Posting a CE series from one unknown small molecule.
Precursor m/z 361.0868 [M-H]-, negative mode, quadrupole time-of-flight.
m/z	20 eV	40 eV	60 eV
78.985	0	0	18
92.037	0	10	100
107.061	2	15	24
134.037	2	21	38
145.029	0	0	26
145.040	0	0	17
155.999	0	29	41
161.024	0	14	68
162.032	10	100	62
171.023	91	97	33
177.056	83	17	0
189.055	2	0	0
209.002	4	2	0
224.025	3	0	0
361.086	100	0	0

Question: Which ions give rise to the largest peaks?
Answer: 177.056 C10H9O3-; 171.023 C6H7N2O2S-; 145.040 C8H5N2O-; 145.029 C9H5O2-; 134.037 C8H6O2-; 107.061 C6H7N2-; 78.985 CH3O2S-
Question: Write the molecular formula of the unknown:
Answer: C17H18N2O5S
Question: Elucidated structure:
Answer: COc1ccc2c(c1)CC(C(=O)Nc1cc(S(C)(=O)=O)ccn1)CO2
